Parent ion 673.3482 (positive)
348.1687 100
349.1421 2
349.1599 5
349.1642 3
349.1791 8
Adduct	[2M+Na]+
Formula	C19H23N3O2
Fragments	348.1687 C19H23N3NaO2+
Rdbe	10
Instrument	Bruker timsTOF Pro 2
Collision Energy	20 eV
Ccs	262.9
